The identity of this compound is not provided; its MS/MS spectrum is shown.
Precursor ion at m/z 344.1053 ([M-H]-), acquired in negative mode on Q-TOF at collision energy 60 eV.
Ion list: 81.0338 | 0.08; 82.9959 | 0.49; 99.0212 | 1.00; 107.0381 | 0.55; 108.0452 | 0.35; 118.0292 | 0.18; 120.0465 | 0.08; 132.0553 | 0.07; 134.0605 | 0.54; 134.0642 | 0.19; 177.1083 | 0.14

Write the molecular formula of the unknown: C17H19N3O3S. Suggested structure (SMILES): O=C(NCC(=O)N1CCN(c2ccccc2O)CC1)c1cccs1.
